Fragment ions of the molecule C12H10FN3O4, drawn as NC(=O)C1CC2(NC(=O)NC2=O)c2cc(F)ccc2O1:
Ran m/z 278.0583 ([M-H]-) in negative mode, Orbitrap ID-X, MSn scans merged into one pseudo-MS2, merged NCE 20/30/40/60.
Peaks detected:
High (> 30 %): 41.9982,278.0572
Mid (5–30 %): 192.0463,235.0517
Low (≤ 5 %): 101.0396,121.0458,149.0407,164.0517
